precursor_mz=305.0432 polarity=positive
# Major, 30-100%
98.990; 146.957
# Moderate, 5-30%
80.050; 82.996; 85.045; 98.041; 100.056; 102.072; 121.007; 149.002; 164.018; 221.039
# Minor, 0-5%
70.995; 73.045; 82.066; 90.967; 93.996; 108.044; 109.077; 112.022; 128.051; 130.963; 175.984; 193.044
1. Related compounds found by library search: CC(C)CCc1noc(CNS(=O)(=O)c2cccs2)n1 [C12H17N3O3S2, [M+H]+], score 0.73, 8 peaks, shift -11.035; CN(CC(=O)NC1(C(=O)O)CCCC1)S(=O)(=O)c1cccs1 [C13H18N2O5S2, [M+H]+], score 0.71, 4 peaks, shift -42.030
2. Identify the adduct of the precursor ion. [M+H]+
3. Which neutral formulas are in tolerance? C13H8F4O4 (+0.2 ppm), C11H13FN2O3S2 (+2.5 ppm), C7H14Cl2N4O5 (+5.9 ppm), C19H6F2O2 (+7.7 ppm); 75 CHNOPSFCl formulas within 10 ppm
4. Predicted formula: C11H13FN2O3S2
5. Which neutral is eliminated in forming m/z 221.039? C4H4S
6. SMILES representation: O=C(CNS(=O)(=O)c1cccs1)N1CCC=C(F)C1
7. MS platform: Bruker timsTOF Pro 2
8. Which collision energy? 40 eV
9. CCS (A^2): 163.9
